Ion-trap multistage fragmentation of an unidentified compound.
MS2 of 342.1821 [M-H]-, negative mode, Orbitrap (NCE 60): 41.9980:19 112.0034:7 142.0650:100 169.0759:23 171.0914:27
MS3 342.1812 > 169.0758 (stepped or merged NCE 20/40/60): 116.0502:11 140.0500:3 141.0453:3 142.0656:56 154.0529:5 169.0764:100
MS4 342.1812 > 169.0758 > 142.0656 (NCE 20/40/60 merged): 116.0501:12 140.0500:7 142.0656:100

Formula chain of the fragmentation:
C19H24N3O3- -(C8H15NO3)-> C11H9N2- -(CHN)-> C10H8N-
formula	C19H25N3O3
class	Organic acids and derivatives > Carboxylic acids and derivatives
smiles	COC(=O)C(CC(C)C)NC(=O)N1CCc2c([nH]c3ccccc23)C1
